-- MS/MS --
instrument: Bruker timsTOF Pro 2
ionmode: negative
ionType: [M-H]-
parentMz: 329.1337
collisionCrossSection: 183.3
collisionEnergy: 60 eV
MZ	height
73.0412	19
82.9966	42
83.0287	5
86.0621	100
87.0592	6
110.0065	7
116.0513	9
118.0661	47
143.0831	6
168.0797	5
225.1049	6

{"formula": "C18H22N2O2S", "smiles": "CCCC(=O)NCC(=O)NC(Cc1ccccc1)c1cccs1"}
